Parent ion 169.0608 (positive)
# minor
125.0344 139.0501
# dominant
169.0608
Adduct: [M+H]+
Formula: C7H8N2O3
Precursor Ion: C7H9N2O3+
Fragments: 125.0344 C5H5N2O2+
Smiles: O=C(O)c1cnc2n1CCOC2
Instrument: Orbitrap ID-X
Collision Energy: 20% (normalized)
